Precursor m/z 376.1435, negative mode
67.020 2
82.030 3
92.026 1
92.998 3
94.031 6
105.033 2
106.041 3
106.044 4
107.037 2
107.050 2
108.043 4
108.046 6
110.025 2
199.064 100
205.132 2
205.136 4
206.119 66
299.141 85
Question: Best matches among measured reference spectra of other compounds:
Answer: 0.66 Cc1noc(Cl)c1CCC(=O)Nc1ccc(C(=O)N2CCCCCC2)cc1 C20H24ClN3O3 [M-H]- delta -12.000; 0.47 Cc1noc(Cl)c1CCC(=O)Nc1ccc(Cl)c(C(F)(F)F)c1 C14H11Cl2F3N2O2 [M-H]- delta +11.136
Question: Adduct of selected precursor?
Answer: [M-H]-
Question: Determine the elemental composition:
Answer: C19H24ClN3O3
Question: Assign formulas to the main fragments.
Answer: 299.141 C17H19N2O3-, 108.046 C6H6NO-, 94.031 C5H4NO-
Question: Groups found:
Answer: amide, benzene ring, aryl chloride
Question: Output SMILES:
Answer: CCN(CC)C(=O)Cc1ccc(NC(=O)CCc2c(C)noc2Cl)cc1
Question: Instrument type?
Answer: Bruker timsTOF Pro 2
Question: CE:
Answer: 40 eV
Question: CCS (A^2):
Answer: 196.6
